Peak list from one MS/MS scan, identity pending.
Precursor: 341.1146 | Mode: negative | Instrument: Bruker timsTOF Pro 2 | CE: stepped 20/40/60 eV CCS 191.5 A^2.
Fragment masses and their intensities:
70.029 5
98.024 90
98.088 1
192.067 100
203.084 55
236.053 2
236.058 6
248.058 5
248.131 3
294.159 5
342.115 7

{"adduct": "[M-H]-", "formula": "C18H18N2O5", "name": "3-methyl-5-{[(5-oxo-1-phenylpyrrolidin-3-yl)formamido]methyl}furan-2-carboxylic acid", "smiles": "Cc1cc(CNC(=O)C2CC(=O)N(c3ccccc3)C2)oc1C(=O)O"}
